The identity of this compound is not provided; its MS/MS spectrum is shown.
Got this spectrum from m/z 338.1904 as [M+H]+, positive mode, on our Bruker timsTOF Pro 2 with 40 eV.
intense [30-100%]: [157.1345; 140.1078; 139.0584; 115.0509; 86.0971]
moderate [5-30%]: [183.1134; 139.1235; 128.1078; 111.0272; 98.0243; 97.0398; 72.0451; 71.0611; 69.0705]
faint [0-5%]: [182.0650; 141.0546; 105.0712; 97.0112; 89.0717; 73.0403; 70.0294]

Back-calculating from [M+H]+, 338.1904 - 1.0073 yields a neutral mass of 337.1831 Da.
There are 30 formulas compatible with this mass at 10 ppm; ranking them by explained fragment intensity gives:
C14H28FN3O3S -1.2 ppm, 92%
C17H27N3O2S +2.2 ppm, 92%
C14H23N7O3 -9.2 ppm, 87%
C10H24FN9OS +6.7 ppm, 84%
C14H25F2N3O4 +5.4 ppm, 74%
Equal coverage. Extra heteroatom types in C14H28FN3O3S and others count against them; C17H27N3O2S stands (+2.2 ppm, RDBE 6).
Assigned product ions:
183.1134 C9H15N2O2+, loss of C8H13NS
157.1345 C8H17N2O+, loss of C9H11NOS
140.1078 C8H14NO+, loss of C9H14N2OS
139.0584 C8H11S+, loss of C9H17N3O2
115.0509 C4H7N2O2+, loss of C13H21NS
111.0272 C6H7S+, loss of C11H21N3O2
86.0971 C5H12N+, loss of C12H16N2O2S
Best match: N-cyclopentyl-3-({[1-(5-methylthiophen-2-yl)propan-2-yl]carbamoyl}amino)propanamide (C17H27N3O2S), SMILES Cc1ccc(CC(C)NC(=O)NCCC(=O)NC2CCCC2)s1
